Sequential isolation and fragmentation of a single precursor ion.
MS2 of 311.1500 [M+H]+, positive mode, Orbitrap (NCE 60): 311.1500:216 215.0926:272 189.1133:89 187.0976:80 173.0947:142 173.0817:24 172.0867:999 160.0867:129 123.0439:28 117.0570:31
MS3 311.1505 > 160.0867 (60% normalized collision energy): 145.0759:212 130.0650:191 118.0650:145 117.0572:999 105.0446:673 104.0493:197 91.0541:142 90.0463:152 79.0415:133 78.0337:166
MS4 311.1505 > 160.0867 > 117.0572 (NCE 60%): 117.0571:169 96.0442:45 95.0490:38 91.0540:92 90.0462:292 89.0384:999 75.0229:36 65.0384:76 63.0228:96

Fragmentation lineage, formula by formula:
C17H19N4O2+ -(C8H9NO2)-> C9H10N3+ -(CH3N2)-> C8H7N+
Formula	C17H18N4O2
Smiles	c1(-c2ccncc2)cc(CNC(=O)c2cc(C)oc2C)n(C)n1
